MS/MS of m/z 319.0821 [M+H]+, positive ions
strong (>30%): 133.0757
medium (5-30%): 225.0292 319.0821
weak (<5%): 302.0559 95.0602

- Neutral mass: 318.0751
- Identify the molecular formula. C15H12F2N4S
- Tentative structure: Fc1cc(F)c2nc(NC3CN(c4ccccn4)C3)sc2c1
- Instrument: Orbitrap ID-X
- Which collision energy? NCE 30%
